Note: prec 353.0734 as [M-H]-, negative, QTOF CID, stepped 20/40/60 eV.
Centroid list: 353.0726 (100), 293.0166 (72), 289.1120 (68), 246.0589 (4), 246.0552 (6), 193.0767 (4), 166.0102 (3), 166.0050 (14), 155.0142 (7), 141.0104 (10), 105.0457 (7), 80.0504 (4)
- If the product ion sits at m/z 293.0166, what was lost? C3H8O
- MolecularFormula: C16H19ClN2O3S
- Sum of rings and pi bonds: 8
- Resolved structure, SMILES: CCCOc1cc(C)c(Cl)cc1S(=O)(=O)Nc1ncccc1C
